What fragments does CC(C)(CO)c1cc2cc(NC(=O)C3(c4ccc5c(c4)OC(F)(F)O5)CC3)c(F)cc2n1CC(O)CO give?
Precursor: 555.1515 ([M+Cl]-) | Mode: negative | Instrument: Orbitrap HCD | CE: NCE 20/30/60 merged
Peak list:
555.1555:100
519.1745:25
346.9896:25
347.9976:14
